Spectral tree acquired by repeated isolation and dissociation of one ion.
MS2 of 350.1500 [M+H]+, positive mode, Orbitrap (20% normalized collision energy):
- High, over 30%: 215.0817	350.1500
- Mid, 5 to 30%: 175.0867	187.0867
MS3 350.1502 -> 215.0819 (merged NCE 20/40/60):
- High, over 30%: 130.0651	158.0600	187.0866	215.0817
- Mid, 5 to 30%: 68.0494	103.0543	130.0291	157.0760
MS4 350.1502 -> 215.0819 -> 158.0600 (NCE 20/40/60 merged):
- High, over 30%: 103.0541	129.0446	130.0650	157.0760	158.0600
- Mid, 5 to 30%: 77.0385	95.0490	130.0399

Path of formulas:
C20H20N3O3+ -(C8H9NO)-> C12H11N2O2+ -(C2H3NO)-> C10H8NO+
{"formula": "C20H19N3O3", "smiles": "CCc1nc(OCC(=O)Nc2cccc(C(C)=O)c2)c2ccccc2n1"}
